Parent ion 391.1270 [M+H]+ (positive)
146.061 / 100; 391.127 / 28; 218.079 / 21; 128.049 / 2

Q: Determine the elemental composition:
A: C20H17F3N2O3
Q: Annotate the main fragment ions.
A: 218.079 C10H11F3NO+
Q: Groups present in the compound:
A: amide; lactam; benzene ring; trifluoromethyl
Q: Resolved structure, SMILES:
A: O=C1CC(C(=O)N2CCCc3cc(OC(F)(F)F)ccc32)c2ccccc2N1
Q: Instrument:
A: Bruker timsTOF Pro 2
Q: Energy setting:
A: 20 eV
Q: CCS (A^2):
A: 183.8
